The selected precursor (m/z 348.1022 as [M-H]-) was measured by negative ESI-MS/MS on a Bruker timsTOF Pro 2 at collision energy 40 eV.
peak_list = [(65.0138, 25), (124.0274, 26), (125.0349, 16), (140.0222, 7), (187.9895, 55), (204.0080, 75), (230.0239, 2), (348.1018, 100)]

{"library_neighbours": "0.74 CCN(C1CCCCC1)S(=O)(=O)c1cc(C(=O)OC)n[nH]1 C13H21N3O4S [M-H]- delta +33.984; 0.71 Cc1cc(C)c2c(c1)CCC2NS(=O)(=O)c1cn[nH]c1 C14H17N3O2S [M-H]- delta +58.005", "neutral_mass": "349.1096", "formula": "C16H19N3O4S", "smiles": "COC(=O)c1cc(S(=O)(=O)N2CCCC(c3ccccc3)C2)[nH]n1"}
